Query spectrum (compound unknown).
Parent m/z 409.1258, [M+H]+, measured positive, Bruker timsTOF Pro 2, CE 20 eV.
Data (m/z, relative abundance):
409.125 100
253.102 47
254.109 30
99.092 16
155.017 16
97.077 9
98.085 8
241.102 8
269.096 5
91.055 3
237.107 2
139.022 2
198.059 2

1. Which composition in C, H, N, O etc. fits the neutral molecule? C19H24N2O4S2
2. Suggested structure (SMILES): Cc1ccc(S(=O)(=O)N2CCN(S(=O)(=O)c3ccc(C)cc3)C(C)C2)cc1
